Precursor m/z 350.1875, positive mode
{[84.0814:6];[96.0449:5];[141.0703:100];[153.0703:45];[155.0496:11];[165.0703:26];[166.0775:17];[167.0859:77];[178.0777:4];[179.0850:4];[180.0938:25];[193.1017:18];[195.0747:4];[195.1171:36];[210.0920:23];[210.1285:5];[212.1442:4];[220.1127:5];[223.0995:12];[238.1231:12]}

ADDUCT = [M+H]+
FORMULA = C21H23N3O2
SMILES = Cc1cc(CNC(=O)N2CCC(c3cccc4ccccc34)CC2)no1
INSTRUMENT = Bruker timsTOF Pro 2
COLLISION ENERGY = 40 eV
CCS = 193.1
